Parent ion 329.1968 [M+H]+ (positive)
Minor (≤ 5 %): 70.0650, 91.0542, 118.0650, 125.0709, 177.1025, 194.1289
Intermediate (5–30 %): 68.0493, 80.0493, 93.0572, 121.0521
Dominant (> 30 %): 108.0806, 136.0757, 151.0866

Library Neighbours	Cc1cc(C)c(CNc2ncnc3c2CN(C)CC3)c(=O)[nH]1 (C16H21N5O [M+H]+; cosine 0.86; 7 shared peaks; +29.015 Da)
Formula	C18H24N4O2
Groups	amide, methoxy, pyridine, piperazine
Smiles	COc1ccnc(N2CCN(C(=O)c3cc[nH]c3C(C)C)CC2)c1
Instrument	Orbitrap ID-X
Collision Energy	60% (normalized)
